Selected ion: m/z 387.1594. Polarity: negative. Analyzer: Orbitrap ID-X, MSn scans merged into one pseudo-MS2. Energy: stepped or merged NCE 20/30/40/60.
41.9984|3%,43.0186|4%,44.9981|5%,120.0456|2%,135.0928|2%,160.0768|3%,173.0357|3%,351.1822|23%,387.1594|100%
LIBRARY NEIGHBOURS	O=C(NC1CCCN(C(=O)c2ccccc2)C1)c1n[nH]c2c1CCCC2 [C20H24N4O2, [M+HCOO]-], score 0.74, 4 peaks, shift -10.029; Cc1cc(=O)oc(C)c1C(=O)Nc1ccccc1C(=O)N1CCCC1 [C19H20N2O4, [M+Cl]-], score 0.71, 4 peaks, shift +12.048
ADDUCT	[M+Cl]-
FORMULA	C20H24N4O2
PRECURSOR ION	C20H24ClN4O2-
FRAGMENTS	351.1822 C20H23N4O2-; 173.0357 C9H5N2O2-; 43.0186 C2H3O-
SMILES	C1CCCc2nn(C)c(CNC(=O)c3cccc(C(=O)NC4CC4)c3)c21
